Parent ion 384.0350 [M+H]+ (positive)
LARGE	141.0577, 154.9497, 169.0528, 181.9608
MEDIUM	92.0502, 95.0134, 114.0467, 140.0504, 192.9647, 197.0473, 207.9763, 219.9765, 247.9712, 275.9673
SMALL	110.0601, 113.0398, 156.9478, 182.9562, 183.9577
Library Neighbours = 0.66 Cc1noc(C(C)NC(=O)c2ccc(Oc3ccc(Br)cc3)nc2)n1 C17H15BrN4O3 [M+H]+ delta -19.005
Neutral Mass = 383.0269
Formula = C18H14BrN3O2
Rdbe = 13
Name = 6-(4-bromophenoxy)-N-(6-methylpyridin-2-yl)pyridine-3-carboxamide
Smiles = Cc1cccc(NC(=O)c2ccc(Oc3ccc(Br)cc3)nc2)n1
Instrument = Bruker timsTOF Pro 2
Collision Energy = 60 eV
Ccs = 190.2
